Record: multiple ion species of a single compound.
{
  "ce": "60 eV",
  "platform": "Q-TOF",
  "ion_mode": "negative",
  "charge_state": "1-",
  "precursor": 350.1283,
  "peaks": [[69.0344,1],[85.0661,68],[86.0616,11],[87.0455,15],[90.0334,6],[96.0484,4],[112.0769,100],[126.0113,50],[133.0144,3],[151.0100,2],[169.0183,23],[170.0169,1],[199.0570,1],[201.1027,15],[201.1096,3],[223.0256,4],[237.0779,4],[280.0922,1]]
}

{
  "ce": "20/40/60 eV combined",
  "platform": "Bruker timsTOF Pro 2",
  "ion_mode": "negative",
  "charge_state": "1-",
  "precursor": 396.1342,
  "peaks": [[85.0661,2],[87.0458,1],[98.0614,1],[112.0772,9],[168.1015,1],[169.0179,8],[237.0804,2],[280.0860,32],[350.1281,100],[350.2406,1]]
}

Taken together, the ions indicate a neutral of 351.1356 from 350.1283 as [M-H]-, 351.1360 from 396.1342 as [M+HCOO]-.
1. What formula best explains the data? C17H22ClN3O3
2. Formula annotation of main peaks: from the [M-H]- precursor, 201.1027 C12H13N2O-; 126.0113 C6H5ClN-; 112.0769 C6H10NO-; 86.0616 C4H8NO-; 85.0661 C5H9O-
3. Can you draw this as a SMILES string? N1(C(=O)C(C)C)CCCC(C(=O)Nc2ccc(Cl)c(C(N)=O)c2)C1
4. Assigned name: N-(3-carbamoyl-4-chlorophenyl)-1-(2-methylpropanoyl)piperidine-3-carboxamide
